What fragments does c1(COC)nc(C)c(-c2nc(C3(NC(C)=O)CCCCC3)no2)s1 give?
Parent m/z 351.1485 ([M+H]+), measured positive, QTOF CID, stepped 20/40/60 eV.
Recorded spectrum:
big peaks:
170.028, 292.113, 98.060, 98.097
mid-size peaks:
351.149, 81.071, 142.033, 260.086, 140.107, 232.091
small peaks:
309.139, 139.009, 79.055
